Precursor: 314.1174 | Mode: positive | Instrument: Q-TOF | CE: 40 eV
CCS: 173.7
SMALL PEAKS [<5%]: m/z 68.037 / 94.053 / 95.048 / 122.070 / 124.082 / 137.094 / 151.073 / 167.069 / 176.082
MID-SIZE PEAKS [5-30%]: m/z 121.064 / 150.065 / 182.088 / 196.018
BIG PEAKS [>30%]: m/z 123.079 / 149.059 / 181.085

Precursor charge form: [M+H]+. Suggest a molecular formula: C13H19N3O4S. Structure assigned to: methyl 2-(pent-4-ene-1-sulfonamido)-5H,6H,7H-pyrrolo[1,2-a]imidazole-3-carboxylate. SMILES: C=CCCCS(=O)(=O)Nc1nc2n(c1C(=O)OC)CCC2.
